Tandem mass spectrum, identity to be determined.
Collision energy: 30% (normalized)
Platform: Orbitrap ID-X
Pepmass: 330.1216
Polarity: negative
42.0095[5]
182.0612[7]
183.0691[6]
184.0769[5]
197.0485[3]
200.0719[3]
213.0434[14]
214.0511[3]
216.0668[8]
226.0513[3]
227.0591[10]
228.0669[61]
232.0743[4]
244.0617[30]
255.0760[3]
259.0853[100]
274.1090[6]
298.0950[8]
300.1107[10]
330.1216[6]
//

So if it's [M-H]-, the molecule itself is 330.1216 + 1.0073 = 331.1289 Da.
25 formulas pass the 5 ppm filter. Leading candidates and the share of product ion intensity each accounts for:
C10H20F3N5O2S -0.3 ppm, 93%
C15H17N5O4 +2.5 ppm, 100%
C13H19F2N5OS +3.1 ppm, 95%
m/z 200.0719 fits C15H17N5O4 (as C12H10NO2-) and rules out C13H19F2N5OS.
Consensus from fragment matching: C15H17N5O4 (+2.5 ppm error, RDBE 10).
Diagnostic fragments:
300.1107 C14H14N5O3-, loss of formaldehyde (CH2O)
298.0950 C14H12N5O3-, loss of methanol (CH4O)
228.0669 C13H10NO3-, loss of C2H6N4O
184.0769 C12H10NO-, loss of C3H6N4O3
183.0691 C12H9NO-, loss of C3H7N4O3
We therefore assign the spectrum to COC(=O)C1=C(C)Nc2nnnn2C1c1ccc(OC)cc1OC, a compound of formula C15H17N5O4.
